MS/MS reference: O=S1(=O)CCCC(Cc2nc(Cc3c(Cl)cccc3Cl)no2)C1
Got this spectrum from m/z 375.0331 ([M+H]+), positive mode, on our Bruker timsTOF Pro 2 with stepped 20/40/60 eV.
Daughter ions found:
strong, > 30 %: m/z 158.9771, 375.0334
medium, 5–30 %: m/z 123.0006, 147.0483, 166.0302, 175.0432, 200.9988
weak, ≤ 5 %: m/z 81.0708
Ion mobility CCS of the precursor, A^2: 171.9
